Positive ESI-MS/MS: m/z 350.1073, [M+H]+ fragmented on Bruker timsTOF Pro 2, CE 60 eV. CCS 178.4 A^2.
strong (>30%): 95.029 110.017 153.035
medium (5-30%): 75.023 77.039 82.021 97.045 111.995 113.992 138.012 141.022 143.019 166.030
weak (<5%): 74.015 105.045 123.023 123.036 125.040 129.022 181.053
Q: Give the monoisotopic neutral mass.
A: 349.0993
Q: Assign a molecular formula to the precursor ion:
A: C17H18ClFN3O2+
Q: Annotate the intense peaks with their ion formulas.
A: 153.035 C8H6FO2+, 141.022 C6H6ClN2+, 111.995 C5H3ClN+, 97.045 C6H6F+, 95.029 C6H4F+
Q: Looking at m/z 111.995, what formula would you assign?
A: C5H3ClN+
Q: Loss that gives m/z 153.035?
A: C9H12ClN3
Q: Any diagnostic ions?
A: 77.039 = phenyl
Q: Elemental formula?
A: C17H17ClFN3O2
Q: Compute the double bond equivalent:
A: 10
Q: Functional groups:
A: amide, methoxy, benzene ring, pyridine, pyrrolidine, aryl fluoride, aryl chloride
Q: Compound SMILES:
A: COc1ccc(F)cc1C(=O)NC1CCN(c2ncccc2Cl)C1
